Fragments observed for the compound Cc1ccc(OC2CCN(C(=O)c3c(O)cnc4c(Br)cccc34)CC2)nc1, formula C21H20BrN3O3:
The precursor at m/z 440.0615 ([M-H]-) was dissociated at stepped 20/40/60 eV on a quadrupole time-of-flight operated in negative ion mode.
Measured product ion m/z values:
78.9194 <6> Br-; 107.0376 <2> C6H5NO-; 108.0456 <63> C6H6NO-; 220.9483 <4> C9H4BrNO-; 221.9562 <12> C9H5BrNO-; 331.0100 <100> C15H12BrN2O2-; 440.0626 <63> C21H19BrN3O3-.
